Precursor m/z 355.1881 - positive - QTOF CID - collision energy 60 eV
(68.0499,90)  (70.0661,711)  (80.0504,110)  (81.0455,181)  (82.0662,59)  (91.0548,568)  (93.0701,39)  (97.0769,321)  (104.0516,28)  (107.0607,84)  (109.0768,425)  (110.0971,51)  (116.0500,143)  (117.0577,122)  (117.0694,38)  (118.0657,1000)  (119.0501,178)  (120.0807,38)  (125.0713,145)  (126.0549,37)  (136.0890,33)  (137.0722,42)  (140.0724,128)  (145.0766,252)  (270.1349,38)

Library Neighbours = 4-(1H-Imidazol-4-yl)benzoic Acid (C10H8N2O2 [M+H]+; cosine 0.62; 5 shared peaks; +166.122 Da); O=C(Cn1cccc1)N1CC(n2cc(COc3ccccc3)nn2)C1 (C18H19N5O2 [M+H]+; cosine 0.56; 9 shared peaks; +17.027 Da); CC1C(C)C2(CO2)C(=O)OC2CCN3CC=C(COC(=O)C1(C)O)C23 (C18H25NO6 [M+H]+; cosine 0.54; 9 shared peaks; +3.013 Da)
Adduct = [M+H]+
Candidate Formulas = C18H22N6O2 (+1.1 ppm), C17H26F4O3 (-2.8 ppm), C15H26N6O2S (-8.4 ppm); 52 CHNOPSFCl formulas within 10 ppm
Formula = C18H22N6O2
Name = N-cyclopropyl-1-{2-[5-(4-methylphenyl)-2H-1,2,3,4-tetrazol-2-yl]acetyl}pyrrolidine-2-carboxamide
Smiles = Cc1ccc(-c2nnn(CC(=O)N3CCCC3C(=O)NC3CC3)n2)cc1
